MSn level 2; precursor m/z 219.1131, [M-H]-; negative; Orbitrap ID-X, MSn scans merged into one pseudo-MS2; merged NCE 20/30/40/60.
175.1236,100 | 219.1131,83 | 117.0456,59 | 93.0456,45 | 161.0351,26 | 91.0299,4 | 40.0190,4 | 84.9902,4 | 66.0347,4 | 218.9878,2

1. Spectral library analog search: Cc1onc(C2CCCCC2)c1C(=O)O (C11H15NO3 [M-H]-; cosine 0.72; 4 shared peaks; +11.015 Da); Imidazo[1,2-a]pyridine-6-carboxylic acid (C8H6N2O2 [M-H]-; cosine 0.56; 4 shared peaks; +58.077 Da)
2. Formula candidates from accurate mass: C7H17ClN6 (+0.2 ppm), C12H16N2O2 (-3.6 ppm)
3. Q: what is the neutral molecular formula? C12H16N2O2
4. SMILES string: CC1CCCCN1c1cc(C(=O)O)ccn1
